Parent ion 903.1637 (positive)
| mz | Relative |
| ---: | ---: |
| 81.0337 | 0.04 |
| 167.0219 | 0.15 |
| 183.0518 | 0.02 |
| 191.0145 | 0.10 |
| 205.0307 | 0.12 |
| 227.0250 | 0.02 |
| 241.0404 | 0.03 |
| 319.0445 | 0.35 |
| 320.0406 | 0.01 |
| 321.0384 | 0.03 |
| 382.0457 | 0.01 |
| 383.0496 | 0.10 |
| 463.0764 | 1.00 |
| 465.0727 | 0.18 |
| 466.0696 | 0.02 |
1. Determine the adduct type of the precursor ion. [2M+Na]+
2. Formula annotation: C22H20N2O4S2
3. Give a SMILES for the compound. o1cccc1Cn1c(SCCCS(=O)(=O)c2ccccc2)nc2ccccc2c1=O
4. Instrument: Bruker timsTOF Pro 2
5. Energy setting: 60 eV
6. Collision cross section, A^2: 275.5
